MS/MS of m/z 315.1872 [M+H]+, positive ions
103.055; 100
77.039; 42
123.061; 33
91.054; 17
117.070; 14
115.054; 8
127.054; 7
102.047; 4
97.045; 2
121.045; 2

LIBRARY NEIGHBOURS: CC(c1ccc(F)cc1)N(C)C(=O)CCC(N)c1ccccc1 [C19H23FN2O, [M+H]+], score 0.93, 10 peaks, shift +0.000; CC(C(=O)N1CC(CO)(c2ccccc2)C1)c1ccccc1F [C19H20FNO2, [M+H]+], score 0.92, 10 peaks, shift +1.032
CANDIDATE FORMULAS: C11H25ClF2N6 (+0.6 ppm), C19H23FN2O (+1.5 ppm), C9H21F3N8O (+2.8 ppm), C17H28FO2P (-3.7 ppm), C12H28FN2O4P (+9.1 ppm); 23 CHNOPSFCl formulas within 10 ppm
FORMULA: C19H23FN2O
FRAGMENTS: 123.061 C8H8F+; 103.055 C8H7+; 77.039 C6H5+
SMILES: CC(c1ccccc1F)N(C)C(=O)CCC(N)c1ccccc1
INSTRUMENT: Bruker timsTOF Pro 2
COLLISION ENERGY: 60 eV
CCS: 177.8
